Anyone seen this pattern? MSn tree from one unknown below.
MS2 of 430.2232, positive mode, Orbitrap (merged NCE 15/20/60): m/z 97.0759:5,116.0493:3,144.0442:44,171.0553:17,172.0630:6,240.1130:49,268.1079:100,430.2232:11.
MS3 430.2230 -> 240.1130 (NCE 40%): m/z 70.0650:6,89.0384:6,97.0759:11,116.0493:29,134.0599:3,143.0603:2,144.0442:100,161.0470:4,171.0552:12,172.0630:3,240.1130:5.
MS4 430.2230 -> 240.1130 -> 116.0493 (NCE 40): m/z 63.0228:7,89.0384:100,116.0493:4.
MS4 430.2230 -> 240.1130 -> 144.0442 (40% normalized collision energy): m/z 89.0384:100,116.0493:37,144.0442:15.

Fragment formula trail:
C25H28N5O2+ -(C11H14N2O)-> C14H14N3O+ -(C6H8N2O)-> C8H6N+
C25H28N5O2+ -(C11H14N2O)-> C14H14N3O+ -(C5H8N2)-> C9H6NO+
- Anyone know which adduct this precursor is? [M+H]+
- Give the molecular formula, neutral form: C25H27N5O2
- Give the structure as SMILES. n1nc(-c2cc3ccccc3n2CC(=O)N2CCN(c3ccccc3)CC2)oc1CCC
